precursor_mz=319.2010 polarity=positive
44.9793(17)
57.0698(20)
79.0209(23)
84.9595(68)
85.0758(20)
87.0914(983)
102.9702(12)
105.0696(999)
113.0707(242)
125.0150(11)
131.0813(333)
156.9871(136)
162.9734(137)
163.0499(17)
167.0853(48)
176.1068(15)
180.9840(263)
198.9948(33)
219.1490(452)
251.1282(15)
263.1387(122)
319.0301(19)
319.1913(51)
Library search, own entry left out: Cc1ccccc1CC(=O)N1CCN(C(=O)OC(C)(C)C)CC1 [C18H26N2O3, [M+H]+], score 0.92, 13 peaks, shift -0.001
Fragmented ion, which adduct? [M+H]+
Top-ranked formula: C18H26N2O3
Which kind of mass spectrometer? Orbitrap ID-X
CE: NCE 30%
